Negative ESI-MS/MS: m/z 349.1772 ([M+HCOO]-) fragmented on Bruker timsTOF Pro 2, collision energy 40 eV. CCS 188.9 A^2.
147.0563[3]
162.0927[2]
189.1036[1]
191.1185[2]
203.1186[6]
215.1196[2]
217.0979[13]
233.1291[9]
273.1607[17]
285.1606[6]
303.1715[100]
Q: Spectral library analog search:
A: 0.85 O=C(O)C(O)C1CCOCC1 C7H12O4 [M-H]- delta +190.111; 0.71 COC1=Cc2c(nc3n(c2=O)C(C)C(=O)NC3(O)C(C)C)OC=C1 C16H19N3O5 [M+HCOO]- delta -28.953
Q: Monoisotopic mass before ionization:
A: 304.1787
Q: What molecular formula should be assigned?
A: C17H24N2O3
Q: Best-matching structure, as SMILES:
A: CC(C)C(=O)Nc1cccc(CNC(=O)C2CCOCC2)c1
